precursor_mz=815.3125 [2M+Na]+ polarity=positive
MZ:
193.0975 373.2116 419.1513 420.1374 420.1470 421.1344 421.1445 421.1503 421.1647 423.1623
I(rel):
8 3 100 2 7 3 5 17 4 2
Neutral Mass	396.1620
Formula	C21H24N4O2S
Fragments	419.1513 C21H24N4NaO2S+; 193.0975 C10H13N2O2+
Smiles	C1CC(n2ncc(C(=O)Nc3nc(-c4ccc(CC)cc4)cs3)c2C)CCO1
Instrument	Bruker timsTOF Pro 2
Collision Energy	60 eV
Ccs	291.9
